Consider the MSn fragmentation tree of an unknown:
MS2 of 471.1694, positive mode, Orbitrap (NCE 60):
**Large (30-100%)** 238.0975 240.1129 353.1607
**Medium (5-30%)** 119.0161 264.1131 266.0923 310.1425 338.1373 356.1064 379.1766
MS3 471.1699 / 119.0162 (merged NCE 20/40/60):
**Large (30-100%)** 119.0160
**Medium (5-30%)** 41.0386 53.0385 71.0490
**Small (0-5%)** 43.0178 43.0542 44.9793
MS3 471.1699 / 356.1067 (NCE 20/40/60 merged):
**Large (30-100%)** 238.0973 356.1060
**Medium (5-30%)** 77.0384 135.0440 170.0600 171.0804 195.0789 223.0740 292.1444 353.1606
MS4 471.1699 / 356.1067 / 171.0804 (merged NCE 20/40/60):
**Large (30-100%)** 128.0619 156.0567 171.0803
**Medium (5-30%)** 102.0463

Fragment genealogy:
C23H27N4O5S+, minus C19H20N4O3 gives C4H7O2S+
C23H27N4O5S+, minus C5H9NO2 gives C18H18N3O3S+
Ionized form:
[M+H]+
Q: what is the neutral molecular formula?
C23H26N4O5S
Please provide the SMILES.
COc1ccc(-c2cc(C(=O)N3CCOCC3)c3c(C)nn(C4CCS(=O)(=O)C4)c3n2)cc1
